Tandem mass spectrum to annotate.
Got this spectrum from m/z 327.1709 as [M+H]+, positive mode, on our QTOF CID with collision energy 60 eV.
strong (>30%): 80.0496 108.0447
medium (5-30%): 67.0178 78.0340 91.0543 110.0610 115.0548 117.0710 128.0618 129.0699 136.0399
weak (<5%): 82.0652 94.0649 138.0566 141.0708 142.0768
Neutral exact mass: 326.1630
Elemental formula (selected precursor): C19H23N2O3+
Annotated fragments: 110.0610 C6H8NO+; 108.0447 C6H6NO+; 91.0543 C7H7+; 80.0496 C5H6N+; 78.0340 C5H4N+
Annotation, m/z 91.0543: C7H7+
Neutral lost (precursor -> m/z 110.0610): C13H15NO2
What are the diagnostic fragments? 91.0543 = benzyl/tropylium
Formula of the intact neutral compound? C19H22N2O3
How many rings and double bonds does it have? 10
Q: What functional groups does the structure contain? amide, alcohol, benzene ring, pyridine, piperidine
Report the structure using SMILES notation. c1ccccc1C1CCN(C(=O)c2ccn(C)c(=O)c2)CC1CO
